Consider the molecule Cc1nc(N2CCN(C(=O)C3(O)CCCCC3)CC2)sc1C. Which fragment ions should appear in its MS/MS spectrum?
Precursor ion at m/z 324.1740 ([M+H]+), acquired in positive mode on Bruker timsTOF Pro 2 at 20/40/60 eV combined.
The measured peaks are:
strong (>30%): 198.107 [C9H16N3S+] 324.175 [C16H26N3O2S+]
medium (5-30%): 81.071 [C6H9+] 99.081 [C6H11O+] 109.065 [C7H9O+] 155.064 [C7H11N2S+] 224.086 [C10H14N3OS+] 306.164 [C16H24N3OS+]
weak (<5%): 79.056 [C6H7+] 87.027 129.049 [C5H9N2S+]
